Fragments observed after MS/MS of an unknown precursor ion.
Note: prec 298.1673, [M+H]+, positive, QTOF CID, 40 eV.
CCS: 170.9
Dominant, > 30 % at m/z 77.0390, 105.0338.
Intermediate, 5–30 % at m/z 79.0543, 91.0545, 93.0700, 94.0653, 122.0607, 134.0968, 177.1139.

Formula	C16H19N5O
Smiles	C1(NC(=O)c2ccccc2)(c2nnn(CC=C)n2)CCCC1
